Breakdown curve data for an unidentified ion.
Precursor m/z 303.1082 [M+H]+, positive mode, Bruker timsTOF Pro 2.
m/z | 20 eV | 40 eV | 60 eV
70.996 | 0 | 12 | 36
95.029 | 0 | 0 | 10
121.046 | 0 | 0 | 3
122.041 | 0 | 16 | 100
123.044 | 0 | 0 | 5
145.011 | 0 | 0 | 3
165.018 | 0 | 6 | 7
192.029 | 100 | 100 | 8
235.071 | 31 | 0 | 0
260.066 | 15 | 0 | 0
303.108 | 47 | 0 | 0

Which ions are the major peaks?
235.071 C12H12FN2S+; 192.029 C10H7FNS+
Molecular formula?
C15H15FN4S
Chemical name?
{[2-(4-fluorophenyl)-1,3-thiazol-4-yl]methyl}[2-(1H-pyrazol-1-yl)ethyl]amine
Structure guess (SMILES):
Fc1ccc(-c2nc(CNCCn3cccn3)cs2)cc1
